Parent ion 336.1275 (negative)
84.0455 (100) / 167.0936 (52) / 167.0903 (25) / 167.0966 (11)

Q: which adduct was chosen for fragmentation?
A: [M-H]-
Q: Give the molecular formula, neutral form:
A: C15H17F2N5O2
Q: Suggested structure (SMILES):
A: Cn1cnnc1C1CN(C(=O)NCc2cc(F)ccc2F)CCO1
Q: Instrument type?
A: Bruker timsTOF Pro 2
Q: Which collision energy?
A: 20 eV
Q: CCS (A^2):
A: 177.8
